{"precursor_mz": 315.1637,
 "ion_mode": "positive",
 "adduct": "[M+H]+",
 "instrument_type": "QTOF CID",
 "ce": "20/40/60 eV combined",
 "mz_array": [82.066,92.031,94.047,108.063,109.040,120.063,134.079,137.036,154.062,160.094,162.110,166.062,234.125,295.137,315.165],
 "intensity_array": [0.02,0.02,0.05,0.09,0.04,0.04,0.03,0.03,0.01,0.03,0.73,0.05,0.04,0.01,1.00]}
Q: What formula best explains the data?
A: C14H20F2N4O2
Q: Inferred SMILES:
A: COc1cc(C(=O)NCC2CCN(CC(F)F)CC2)ncn1
